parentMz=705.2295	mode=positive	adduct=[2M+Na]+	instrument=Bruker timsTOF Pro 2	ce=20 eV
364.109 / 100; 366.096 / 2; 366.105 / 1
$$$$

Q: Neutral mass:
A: 341.1198
Q: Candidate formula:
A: C18H19N3O2S
Q: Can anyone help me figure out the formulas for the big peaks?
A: 364.109 C18H19N3NaO2S+
